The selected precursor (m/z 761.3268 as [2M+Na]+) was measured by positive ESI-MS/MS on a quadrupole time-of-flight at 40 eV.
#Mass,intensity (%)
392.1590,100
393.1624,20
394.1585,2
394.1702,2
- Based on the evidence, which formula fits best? C20H23N3O4
